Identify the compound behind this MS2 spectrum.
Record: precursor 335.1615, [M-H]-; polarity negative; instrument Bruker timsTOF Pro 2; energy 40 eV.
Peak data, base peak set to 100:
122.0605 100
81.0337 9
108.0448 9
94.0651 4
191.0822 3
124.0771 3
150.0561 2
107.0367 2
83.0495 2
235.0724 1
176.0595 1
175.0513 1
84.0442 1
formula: C17H24N2O5
rdbe: 7
smiles: CCOC1CC(NC(=O)c2oc(C3CC3)nc2C)(C(=O)O)C1(C)C
